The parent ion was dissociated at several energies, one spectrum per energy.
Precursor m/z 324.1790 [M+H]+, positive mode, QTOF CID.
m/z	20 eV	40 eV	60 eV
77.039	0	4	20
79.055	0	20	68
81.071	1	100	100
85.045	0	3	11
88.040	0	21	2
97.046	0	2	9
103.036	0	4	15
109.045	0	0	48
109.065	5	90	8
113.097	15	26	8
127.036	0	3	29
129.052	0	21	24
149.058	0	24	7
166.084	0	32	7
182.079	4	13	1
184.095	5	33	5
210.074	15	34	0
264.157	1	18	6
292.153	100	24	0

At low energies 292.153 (C14H21F3NO2+) dominates the spectrum; 81.071 (C6H9+) does so at high energies.
Which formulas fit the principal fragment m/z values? 292.153 C14H21F3NO2+; 264.157 C13H21F3NO+; 210.074 C8H11F3NO2+; 184.095 C7H13F3NO+; 182.079 C7H11F3NO+; 166.084 C7H11F3N+; 149.058 C7H8F3+; 129.052 C4H8F3O+. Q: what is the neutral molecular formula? C15H24F3NO3. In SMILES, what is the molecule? COC1(C(=O)N2CCCC(O)(C(F)(F)F)CC2)CCCCC1.
